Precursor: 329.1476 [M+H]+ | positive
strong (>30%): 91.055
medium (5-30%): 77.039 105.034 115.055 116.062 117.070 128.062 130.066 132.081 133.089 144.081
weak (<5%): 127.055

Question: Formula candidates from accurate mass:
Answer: C9H19F3N8S (-0.7 ppm), C16H19F3N2O2 (+1.4 ppm), C14H24F3O3P (-3.6 ppm), C9H16F4N8O (+6.1 ppm), C12H15F3N8 (+9.6 ppm); 49 CHNOPSFCl formulas within 10 ppm
Question: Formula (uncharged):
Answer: C16H19F3N2O2
Question: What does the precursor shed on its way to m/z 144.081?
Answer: C6H10F3NO2
Question: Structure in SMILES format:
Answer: O=C1C(NC2CCOC2c2ccccc2)CCN1CC(F)(F)F
Question: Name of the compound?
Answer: 3-[(2-phenyloxolan-3-yl)amino]-1-(2,2,2-trifluoroethyl)pyrrolidin-2-one
Question: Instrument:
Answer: Bruker timsTOF Pro 2
Question: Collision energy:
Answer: 60 eV
Question: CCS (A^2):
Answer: 175.9
